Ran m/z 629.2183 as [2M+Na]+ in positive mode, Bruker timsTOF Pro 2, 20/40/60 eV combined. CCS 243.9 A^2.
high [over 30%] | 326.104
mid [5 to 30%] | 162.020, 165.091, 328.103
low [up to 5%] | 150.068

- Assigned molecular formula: C13H21NO5S
- Ion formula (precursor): C26H42N2NaO10S2+
- Peak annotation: 326.104 C13H21NNaO5S+; 165.091 C10H13O2+; 162.020 C3H9NNaO3S+
- Key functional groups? methoxy, sulfonamide, benzene ring
- Molecular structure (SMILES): COCCS(=O)(=O)NC(C)c1cc(OC)ccc1OC
